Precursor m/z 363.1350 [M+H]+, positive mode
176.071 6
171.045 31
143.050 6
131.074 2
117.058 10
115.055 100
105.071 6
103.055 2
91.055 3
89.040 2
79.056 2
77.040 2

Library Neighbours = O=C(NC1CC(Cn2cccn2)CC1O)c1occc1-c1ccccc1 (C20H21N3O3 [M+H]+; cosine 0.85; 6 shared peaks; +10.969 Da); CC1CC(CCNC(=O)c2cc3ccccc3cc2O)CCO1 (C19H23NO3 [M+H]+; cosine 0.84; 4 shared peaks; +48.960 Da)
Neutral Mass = 362.1267
Formula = C21H18N2O4
Fragments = 176.071 C10H10NO2+; 171.045 C11H7O2+; 143.050 C10H7O+; 117.058 C8H7N+; 115.055 C9H7+; 91.055 C7H7+
Rdbe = 14
Smiles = O=C(NCc1cccc(N2CCOC2=O)c1)c1cc2ccccc2cc1O
Instrument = Bruker timsTOF Pro 2
Collision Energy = 60 eV
Ccs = 184.6
